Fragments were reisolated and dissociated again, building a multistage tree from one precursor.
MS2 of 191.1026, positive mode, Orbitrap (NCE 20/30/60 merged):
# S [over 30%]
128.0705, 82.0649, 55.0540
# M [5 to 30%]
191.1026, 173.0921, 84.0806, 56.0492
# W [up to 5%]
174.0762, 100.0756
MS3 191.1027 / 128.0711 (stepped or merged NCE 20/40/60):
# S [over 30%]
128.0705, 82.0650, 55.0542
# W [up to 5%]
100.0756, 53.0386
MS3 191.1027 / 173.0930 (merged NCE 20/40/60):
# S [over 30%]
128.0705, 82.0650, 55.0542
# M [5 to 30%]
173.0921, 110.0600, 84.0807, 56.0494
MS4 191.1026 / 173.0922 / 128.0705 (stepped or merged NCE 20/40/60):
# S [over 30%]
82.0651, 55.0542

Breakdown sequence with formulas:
C7H15N2O4+, minus CH5NO2 gives C6H10NO2+
C7H15N2O4+, minus H2O gives C7H13N2O3+, minus CH3NO gives C6H10NO2+
Ion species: [M+H]+
Formula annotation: C7H14N2O4
Suggested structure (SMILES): NC(CCCC(N)C(=O)O)C(=O)O
State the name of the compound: 2,6-Diaminopimelic acid
Where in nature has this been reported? Escherichia coli, Streptomyces sundarbansensis, Streptomyces koyangensis, Streptomyces indicus and 12 more
